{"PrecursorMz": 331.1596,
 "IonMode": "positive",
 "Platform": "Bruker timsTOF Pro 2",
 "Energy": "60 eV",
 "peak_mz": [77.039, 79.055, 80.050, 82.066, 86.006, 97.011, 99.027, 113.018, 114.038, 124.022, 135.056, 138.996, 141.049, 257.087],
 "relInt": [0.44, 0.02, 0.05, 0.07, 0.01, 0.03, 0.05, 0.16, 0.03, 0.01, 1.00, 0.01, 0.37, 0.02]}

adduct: [M+H]+
formula: C17H22N4OS
smiles: CC(C)(C)n1nc(C(=O)Nc2nc(C3CC3)cs2)cc1C1CC1
